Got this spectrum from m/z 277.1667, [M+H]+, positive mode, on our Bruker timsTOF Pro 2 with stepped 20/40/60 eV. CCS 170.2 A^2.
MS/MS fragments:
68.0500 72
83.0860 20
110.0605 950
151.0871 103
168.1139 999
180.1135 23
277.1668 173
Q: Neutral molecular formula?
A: C14H20N4O2
Q: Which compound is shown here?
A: 5-cyclohexyl-N-[(3,5-dimethyl-1,2-oxazol-4-yl)methyl]-1,3,4-oxadiazol-2-amine
Q: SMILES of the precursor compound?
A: Cc1noc(C)c1CNc1nnc(C2CCCCC2)o1
